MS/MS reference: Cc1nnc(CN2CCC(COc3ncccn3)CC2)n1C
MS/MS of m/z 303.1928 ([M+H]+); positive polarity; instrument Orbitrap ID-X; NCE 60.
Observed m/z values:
tall (> 30 %): 206.1288 [C11H16N3O+] 110.0962 [C7H12N+] 110.0712 [C5H8N3+] | medium (5–30 %): 207.1605 [C11H19N4+] 163.0865 [C9H11N2O+] 108.0806 [C7H10N+] 98.0962 [C6H12N+] 97.0395 [C4H5N2O+] 95.0728 [C6H9N+] 82.0649 [C5H8N+] 81.0697 [C6H9+] 68.0493 [C4H6N+] 67.0540 [C5H7+] 56.0494 [C3H6N+] | short (≤ 5 %): 109.0394 [C5H5N2O+] 94.0649 [C6H8N+] 93.0697 [C7H9+] 79.0540 [C6H7+] 70.0650 [C4H8N+] 42.0338 [C2H4N+]
